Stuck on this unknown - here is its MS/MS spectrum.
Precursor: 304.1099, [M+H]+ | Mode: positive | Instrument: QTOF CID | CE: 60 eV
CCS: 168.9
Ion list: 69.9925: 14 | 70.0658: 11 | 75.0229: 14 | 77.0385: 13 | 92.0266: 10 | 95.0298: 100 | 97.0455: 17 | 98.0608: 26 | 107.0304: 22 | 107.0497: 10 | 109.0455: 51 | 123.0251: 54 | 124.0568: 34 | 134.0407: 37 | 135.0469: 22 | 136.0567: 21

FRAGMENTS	134.0407 C8H5FN+, 109.0455 C7H6F+, 95.0298 C6H4F+
FORMULA	C15H14FN3O3
SMILES	NC(=O)C1CCC1C(=O)Nc1cc(-c2cccc(F)c2)on1
NAME	N1-[5-(3-fluorophenyl)-1,2-oxazol-3-yl]cyclobutane-1,2-dicarboxamide
